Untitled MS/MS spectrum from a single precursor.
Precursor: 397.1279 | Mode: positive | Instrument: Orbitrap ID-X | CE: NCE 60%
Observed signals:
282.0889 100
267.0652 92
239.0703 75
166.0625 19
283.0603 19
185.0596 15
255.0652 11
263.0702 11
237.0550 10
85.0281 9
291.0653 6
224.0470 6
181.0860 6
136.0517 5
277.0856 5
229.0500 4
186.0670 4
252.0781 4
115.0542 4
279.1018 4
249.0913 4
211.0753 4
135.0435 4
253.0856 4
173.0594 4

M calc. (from [M+H-H2O]+): 397.1279 + 17.0033 = 414.1312 Da
Candidates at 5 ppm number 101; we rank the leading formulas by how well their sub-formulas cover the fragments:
C22H22O8 -0.7 ppm, 100%
C15H22N6O6S -2.3 ppm, 98%
C13H24FN4O8P -0.9 ppm, 95%
C11H26F3N4O5PS -0.4 ppm, 94%
C14H26N2O10S +0.9 ppm, 92%
Taking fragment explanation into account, C22H22O8 ranks highest (-0.7 ppm; RDBE 12).
Explained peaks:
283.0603 C16H11O5+, loss of C6H10O2
282.0889 C17H14O4+, loss of C5H7O3
267.0652 C16H11O4+, loss of C6H10O3
255.0652 C15H11O4+, loss of C7H10O3
239.0703 C15H11O3+, loss of C7H10O4
185.0596 C12H9O2+, loss of C10H12O5
166.0625 C9H10O3+, loss of C13H11O4
The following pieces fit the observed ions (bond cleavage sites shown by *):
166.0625 *c1cc(OC)c(OC)c(OC)c1
Hence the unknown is COc1cc(C2c3cc4c(cc3C(O)C3COC(=O)C23)OCO4)cc(OC)c1OC, corresponding to C22H22O8.
Ontology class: Lignan lactones / Podophyllotoxins
Most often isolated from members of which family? Berberidaceae
